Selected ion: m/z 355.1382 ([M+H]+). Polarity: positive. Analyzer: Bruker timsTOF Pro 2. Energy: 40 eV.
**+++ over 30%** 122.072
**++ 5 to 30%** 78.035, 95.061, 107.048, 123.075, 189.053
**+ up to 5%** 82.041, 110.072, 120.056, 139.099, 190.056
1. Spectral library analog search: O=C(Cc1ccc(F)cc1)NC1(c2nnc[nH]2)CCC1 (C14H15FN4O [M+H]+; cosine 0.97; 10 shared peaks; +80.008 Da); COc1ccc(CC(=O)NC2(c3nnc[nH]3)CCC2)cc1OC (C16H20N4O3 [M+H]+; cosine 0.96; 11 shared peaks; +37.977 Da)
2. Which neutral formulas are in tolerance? C16H17F3N4O2 (+1.6 ppm), C15H28Cl2N2OS (+2.8 ppm), C18H24ClFN2S (-6.6 ppm), C12H13F3N10 (+9.2 ppm), C14H25ClFN2O3P (+9.6 ppm); 86 CHNOPSFCl formulas within 10 ppm
3. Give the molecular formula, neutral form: C16H17F3N4O2
4. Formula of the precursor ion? C16H18F3N4O2+
5. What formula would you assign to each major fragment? 189.053 C9H8F3O+; 107.048 C7H7O+
6. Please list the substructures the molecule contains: amide; benzene ring; trifluoromethyl
7. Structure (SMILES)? O=C(Cc1cccc(OCC(F)(F)F)c1)NC1(c2nnc[nH]2)CCC1
